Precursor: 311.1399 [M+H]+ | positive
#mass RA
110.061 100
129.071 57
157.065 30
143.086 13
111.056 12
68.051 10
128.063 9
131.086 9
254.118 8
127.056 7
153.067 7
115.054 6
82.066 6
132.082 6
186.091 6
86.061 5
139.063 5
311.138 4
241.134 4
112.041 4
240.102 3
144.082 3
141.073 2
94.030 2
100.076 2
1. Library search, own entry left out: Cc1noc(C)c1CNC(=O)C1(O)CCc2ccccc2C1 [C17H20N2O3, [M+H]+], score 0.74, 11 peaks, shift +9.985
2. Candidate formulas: C18H18N2O3 (+2.8 ppm), C10H23ClN6OS (-5.3 ppm), C12H19N6O2P (+6.2 ppm), C14H24ClFO4 (-6.7 ppm); 39 CHNOPSFCl formulas within 10 ppm
3. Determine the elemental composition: C18H18N2O3
4. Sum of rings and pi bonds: 11
5. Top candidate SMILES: Cc1noc(C)c1CN1C(=O)CC2(CCc3ccccc32)C1=O
6. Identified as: 1'-[(3,5-dimethyl-1,2-oxazol-4-yl)methyl]-2,3-dihydrospiro[indene-1,3'-pyrrolidine]-2',5'-dione
7. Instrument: Bruker timsTOF Pro 2
8. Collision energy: 40 eV
9. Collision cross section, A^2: 172.4
